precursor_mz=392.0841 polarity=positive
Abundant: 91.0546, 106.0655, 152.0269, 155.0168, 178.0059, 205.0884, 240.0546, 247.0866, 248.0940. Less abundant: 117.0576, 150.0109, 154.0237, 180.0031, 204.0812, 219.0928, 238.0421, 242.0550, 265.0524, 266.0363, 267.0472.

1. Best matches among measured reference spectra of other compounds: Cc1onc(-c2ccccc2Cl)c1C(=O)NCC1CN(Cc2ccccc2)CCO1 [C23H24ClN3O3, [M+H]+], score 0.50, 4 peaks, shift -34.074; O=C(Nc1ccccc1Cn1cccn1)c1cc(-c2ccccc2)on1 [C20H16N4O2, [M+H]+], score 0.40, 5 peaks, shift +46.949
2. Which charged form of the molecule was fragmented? [M+H]+
3. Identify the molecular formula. C18H18ClN3O3S
4. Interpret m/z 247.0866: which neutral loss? C2H8ClNO2S
5. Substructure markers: 91.0546 = benzyl/tropylium
6. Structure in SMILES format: CN(C)S(=O)(=O)c1cccc(CNC(=O)c2[nH]c3ccccc3c2Cl)c1
7. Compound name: 3-chloro-N-{[3-(dimethylsulfamoyl)phenyl]methyl}-1H-indole-2-carboxamide
8. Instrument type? Bruker timsTOF Pro 2
9. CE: 40 eV
10. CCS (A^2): 184.9
